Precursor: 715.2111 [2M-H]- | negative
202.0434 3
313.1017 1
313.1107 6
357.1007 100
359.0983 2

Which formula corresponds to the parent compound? C19H19ClN2O3. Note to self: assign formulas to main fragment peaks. 357.1007 C19H18ClN2O3-; 313.1107 C18H18ClN2O-; 202.0434 C12H9ClN-. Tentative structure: O=C(O)C1CCN(C(=O)c2cc(C3CC3)nc3ccc(Cl)cc23)CC1. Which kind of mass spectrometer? Bruker timsTOF Pro 2. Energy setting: 40 eV. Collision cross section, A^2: 265.6.
